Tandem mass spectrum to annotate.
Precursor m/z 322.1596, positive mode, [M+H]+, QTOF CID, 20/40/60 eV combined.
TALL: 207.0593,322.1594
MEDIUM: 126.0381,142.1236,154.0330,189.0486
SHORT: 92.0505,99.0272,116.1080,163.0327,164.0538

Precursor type [M+H]+; M(neutral) = 322.1596 - 1.0073 = 321.1523 Da.
Of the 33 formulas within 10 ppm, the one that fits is C16H23N3O2S (+3.8 ppm, RDBE 7).
Peak-by-peak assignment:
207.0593 C10H11N2OS+, loss of C6H13NO
189.0486 C10H9N2S+, loss of C6H15NO2
142.1236 C8H16NO+, loss of C8H8N2OS
116.1080 C6H14NO+, loss of C10H10N2OS
Fragment-to-structure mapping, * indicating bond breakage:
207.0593 *C(C)c1nc2sc(C)c(C)c2c(=O)[nH]1
142.1236 *C(C)N1CCOC(CC)C1
116.1080 *N1CCOC(CC)C1
Structure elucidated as CCC1CN(C(C)c2nc3sc(C)c(C)c3c(=O)[nH]2)CCO1; its formula is C16H23N3O2S.
